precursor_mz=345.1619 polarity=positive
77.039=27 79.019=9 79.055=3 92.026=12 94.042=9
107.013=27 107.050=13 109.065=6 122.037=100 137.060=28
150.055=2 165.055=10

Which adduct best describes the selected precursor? [M+H]+
What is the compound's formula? C19H21FN2O3
Formula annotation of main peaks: 165.055 C9H9O3+, 122.037 C7H6O2+
Output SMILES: COc1cc(OC)cc(C(=O)N2CCNCC2c2cccc(F)c2)c1
Name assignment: 1-(3,5-dimethoxybenzoyl)-2-(3-fluorophenyl)piperazine
Which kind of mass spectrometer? Bruker timsTOF Pro 2
Energy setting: 60 eV
Collision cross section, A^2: 183.4
